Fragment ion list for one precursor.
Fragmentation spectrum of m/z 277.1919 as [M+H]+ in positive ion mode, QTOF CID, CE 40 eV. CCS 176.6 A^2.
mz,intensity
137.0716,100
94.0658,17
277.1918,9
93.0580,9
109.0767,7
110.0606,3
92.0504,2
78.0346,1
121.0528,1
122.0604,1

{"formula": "C16H24N2O2", "groups": "amide; alcohol; pyridine", "smiles": "Cc1cc(C(=O)NC(CCO)C2CCCCC2)ccn1", "name": "N-(1-cyclohexyl-3-hydroxypropyl)-2-methylpyridine-4-carboxamide"}
